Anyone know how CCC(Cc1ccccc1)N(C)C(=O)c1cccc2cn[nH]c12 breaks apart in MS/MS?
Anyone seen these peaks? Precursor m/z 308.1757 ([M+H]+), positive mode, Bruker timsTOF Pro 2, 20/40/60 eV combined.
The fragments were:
90.034	17
91.055	17
117.046	24
145.041	100
158.072	2
176.083	30
308.176	5
